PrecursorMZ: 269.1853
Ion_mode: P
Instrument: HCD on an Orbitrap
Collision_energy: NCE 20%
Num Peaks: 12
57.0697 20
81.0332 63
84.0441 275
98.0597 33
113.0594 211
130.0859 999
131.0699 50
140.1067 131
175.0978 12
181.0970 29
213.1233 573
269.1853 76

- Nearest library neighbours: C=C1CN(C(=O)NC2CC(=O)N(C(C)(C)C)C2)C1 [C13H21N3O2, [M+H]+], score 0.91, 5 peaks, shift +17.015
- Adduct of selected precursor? [M+H]+
- Candidate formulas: C9H25ClN6O (+0.7 ppm), C12H26F2N2S (-1.7 ppm), C14H24N2O3 (-2.5 ppm), C14H27ClF2 (+4.1 ppm); 6 CHNOPSFCl formulas within 5 ppm
- Formula: C14H24N2O3
- Which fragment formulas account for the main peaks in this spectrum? 213.1233 C10H17N2O3+, 130.0859 C6H12NO2+, 84.0441 C4H6NO+
- Observed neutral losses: C4H8 (butene) to 213.1233
- Candidate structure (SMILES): C1CC1(COC)C(=O)NC1CC(=O)N(C(C)(C)C)C1
